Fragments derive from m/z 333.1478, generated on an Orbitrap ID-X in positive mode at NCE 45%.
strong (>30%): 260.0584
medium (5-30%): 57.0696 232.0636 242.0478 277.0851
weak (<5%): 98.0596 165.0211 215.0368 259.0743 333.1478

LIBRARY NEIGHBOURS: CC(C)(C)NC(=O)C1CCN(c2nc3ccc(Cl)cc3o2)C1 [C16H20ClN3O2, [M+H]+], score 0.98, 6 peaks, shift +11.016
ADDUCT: [M+H]+
NEUTRAL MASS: 332.1404
FORMULA: C17H21ClN4O
SMILES: c1cc2nc(N3CCC(C(=O)NC(C)(C)C)C3)cnc2cc1Cl
